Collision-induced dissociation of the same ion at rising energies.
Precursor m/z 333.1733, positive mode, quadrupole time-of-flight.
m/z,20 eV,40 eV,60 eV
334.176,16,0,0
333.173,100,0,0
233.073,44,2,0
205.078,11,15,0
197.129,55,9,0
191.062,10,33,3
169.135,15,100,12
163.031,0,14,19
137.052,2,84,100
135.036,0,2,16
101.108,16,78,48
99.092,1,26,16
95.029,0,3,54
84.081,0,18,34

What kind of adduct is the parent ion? [M+H-CH3OH]+
Empirical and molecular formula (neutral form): C18H28N4O2S
Name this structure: 1-{2-[4-(4,5-dimethyl-1,3-thiazol-2-yl)piperazine-1-carbonyl]pyrrolidin-1-yl}-2-methylpropan-1-one
Report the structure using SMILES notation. Cc1nc(N2CCN(C(=O)C3CCCN3C(=O)C(C)C)CC2)sc1C
